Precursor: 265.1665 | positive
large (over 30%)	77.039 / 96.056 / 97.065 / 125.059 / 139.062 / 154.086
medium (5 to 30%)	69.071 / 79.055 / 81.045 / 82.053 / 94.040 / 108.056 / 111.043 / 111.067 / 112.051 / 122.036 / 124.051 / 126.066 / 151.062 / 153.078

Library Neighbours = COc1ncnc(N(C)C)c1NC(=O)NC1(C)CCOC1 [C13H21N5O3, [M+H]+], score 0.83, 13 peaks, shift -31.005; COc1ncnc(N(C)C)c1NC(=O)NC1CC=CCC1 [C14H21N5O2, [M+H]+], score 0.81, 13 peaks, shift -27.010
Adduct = [M+H]+
Neutral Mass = 264.1586
Candidate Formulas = C13H20N4O2 (+2.3 ppm), C13H28OS2 (+4.0 ppm), C12H24O6 (+7.3 ppm); 7 CHNOPSFCl formulas within 10 ppm
Formula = C13H20N4O2
Smiles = c1(NC(=O)C2CC2(C)C)c(OC)ncnc1N(C)C
Instrument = Bruker timsTOF Pro 2
Collision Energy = 60 eV
Ccs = 162.3
